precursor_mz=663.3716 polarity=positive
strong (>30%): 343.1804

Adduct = [2M+Na]+
Formula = C18H25FN2O2
Precursor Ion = C36H50F2N4NaO4+
Instrument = Bruker timsTOF Pro 2
Collision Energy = 20 eV
Ccs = 251.0
